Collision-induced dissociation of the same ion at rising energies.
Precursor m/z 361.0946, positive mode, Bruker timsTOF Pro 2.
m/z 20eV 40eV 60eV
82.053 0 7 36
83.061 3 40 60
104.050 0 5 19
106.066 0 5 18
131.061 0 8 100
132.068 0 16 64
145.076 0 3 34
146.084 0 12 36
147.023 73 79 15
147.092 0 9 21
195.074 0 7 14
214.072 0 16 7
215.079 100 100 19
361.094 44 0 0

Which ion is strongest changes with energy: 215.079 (C10H10F3N2+) at the low end, 131.061 (C8H7N2+) at the high end.
1. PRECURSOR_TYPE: [M+H]+
2. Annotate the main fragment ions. 215.079 C10H10F3N2+; 147.092 C9H11N2+; 146.084 C9H10N2+; 145.076 C9H9N2+; 132.068 C8H8N2+; 131.061 C8H7N2+; 106.066 C7H8N+; 104.050 C7H6N+
3. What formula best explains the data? C14H15F3N4O2S
4. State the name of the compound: 1-[(1-methyl-1H-pyrazol-4-yl)sulfonyl]-4-(2,2,2-trifluoroethyl)-1,2,3,4-tetrahydroquinoxaline
5. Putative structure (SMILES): Cn1cc(S(=O)(=O)N2CCN(CC(F)(F)F)c3ccccc32)cn1
